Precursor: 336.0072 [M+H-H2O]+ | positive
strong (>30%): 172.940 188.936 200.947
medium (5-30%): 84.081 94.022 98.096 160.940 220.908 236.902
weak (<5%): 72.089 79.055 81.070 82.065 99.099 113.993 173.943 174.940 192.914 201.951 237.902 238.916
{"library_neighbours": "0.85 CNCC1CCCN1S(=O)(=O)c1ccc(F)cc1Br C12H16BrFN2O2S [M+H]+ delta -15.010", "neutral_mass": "353.0097", "formula": "C12H17BrFNO3S", "precursor_ion": "C12H16BrFNO2S+", "smiles": "CCN(CC(C)(C)O)S(=O)(=O)c1ccc(F)cc1Br", "instrument": "Bruker timsTOF Pro 2", "collision_energy": "40 eV", "ccs": "153.2"}
